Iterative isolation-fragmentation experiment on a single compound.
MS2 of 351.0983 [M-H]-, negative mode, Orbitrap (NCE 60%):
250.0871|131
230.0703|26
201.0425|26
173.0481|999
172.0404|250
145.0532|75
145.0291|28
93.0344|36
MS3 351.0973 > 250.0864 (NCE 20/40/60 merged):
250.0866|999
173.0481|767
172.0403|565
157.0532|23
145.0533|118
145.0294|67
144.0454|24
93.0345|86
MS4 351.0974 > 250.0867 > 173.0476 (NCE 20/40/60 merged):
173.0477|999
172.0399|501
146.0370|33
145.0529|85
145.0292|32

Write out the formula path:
C19H15N2O5- -(C3H3NO3)-> C16H12NO2- -(C6H5)-> C10H7NO2-
Question: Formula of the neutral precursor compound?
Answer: C19H16N2O5
Question: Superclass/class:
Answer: Organic acids and derivatives > Carboxylic acids and derivatives > Amino acids, peptides, and analogues
Question: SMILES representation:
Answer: Cc1nc(C(=O)NCC(=O)O)c(O)c2ccc(Oc3ccccc3)cc12
Question: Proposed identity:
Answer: Roxadustat
